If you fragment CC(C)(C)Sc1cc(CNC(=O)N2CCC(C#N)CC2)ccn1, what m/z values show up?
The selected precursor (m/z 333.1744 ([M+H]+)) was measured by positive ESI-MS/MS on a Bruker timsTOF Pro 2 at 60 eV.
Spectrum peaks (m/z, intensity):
63.023 3.8 = C5H3+, 78.034 2.9 = C5H4N+, 80.049 4.5 = C5H6N+, 90.034 14.3 = C6H4N+, 94.065 8.3 = C6H8N+, 105.045 13.3 = C6H5N2+, 106.029 2.7 = C6H4NO+, 111.092 5.2 = C6H11N2+, 125.030 13.3 = C6H7NS+, 133.040 71.2 = C7H5N2O+, 139.033 8.6 = C6H7N2S+, 167.028 100.0 = C7H7N2OS+, 169.024 5.8
